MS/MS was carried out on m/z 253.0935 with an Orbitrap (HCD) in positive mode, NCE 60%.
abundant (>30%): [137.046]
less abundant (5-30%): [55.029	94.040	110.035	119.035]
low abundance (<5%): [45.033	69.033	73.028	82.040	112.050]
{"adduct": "[M+H]+", "formula": "C10H12N4O4", "np_class": "Carbohydrates > Nucleosides", "smiles": "O=c1nc[nH]c2c1ncn2C1CC(O)C(CO)O1", "name": "2'-Deoxyinosine"}
